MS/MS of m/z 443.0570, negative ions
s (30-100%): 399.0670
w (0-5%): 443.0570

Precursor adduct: [M-H]-. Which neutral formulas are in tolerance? C15H17ClF4N4O3S (-0.7 ppm), C17H17FN2O9S (+0.9 ppm), C20H17ClN4O4S (-3.7 ppm), C19H14F5N2O3P (-4.4 ppm); 183 CHNOPSFCl formulas within 5 ppm. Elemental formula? C20H17ClN4O4S. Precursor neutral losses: CO2 (carbon dioxide) to 399.0670. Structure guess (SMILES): COC(=O)CC1N=C(c2ccc(Cl)cc2)c2c(sc(C(=O)O)c2C)-n2c(C)nnc21. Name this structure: PROTAC BET-binding moiety 2. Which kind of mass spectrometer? Orbitrap ID-X. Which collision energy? NCE 20%.
